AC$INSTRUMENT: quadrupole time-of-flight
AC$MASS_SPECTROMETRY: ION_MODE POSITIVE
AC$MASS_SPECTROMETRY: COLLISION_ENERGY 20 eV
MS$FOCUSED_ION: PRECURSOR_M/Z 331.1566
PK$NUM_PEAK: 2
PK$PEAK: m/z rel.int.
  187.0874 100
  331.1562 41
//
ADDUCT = [M+H]+
CANDIDATE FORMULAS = C12H20ClFN8 (+3.0 ppm), C20H18N4O (+3.8 ppm), C11H26N2O7S (+9.8 ppm); 49 CHNOPSFCl formulas within 10 ppm
FORMULA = C20H18N4O
GROUPS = methoxy; benzene ring; pyridine; pyrazole
SMILES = c1(-n2ccc(CNc3ccc4ccccc4n3)n2)ccc(OC)cc1
NAME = N-{[1-(4-methoxyphenyl)-1H-pyrazol-3-yl]methyl}quinolin-2-amine
